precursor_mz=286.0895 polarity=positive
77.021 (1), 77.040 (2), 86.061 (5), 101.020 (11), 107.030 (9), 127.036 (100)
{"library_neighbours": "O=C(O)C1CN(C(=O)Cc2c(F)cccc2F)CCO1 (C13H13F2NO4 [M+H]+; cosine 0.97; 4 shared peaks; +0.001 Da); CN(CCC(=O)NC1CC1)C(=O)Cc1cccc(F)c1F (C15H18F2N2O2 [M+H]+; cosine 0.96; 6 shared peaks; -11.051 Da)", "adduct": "[M+H]+", "neutral_mass": "285.0813", "candidate_formulas": "C10H14F3NO5 (-0.6 ppm), C13H13F2NO4 (+3.4 ppm), C10H18Cl2FN3O (+4.0 ppm), C8H14ClF2N5O2 (+6.4 ppm), C13H17Cl2N3 (+8.0 ppm); 32 CHNOPSFCl formulas within 10 ppm", "formula": "C13H13F2NO4", "fragments": "127.036 C7H5F2+, 86.061 C4H8NO+", "rdbe": "7", "smiles": "c1ccc(F)c(CC(=O)NC2CCOC2C(=O)O)c1F", "instrument": "Bruker timsTOF Pro 2", "collision_energy": "60 eV", "ccs": "157.0"}
